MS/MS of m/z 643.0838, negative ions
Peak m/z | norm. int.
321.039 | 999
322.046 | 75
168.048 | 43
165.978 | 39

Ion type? [2M-H]-
Neutral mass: 322.0446
What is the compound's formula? C14H14N2O3S2
Note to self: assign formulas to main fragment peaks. 165.978 C7H4NS2-
Please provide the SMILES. O=C(O)C1CCN(C(=O)c2csc(-c3cccs3)n2)CC1
Which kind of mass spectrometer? Bruker timsTOF Pro 2
Collision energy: 40 eV
Collision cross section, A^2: 242.1
